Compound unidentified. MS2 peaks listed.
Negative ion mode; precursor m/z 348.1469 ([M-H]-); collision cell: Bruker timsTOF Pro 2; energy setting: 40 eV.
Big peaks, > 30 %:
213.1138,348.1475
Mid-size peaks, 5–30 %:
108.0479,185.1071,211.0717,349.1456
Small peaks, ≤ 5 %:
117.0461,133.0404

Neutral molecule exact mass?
349.1539
Formula, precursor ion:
C19H18N5O2-
Peak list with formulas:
213.1138 C12H13N4-, 185.1071 C12H13N2-, 133.0404 C7H5N2O-
Elemental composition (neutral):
C19H19N5O2
RDBE:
13
Give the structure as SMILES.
Cc1ccc(C(=O)Nc2ccc(-c3nnc4n3CCCC4)cc2)c(=O)[nH]1
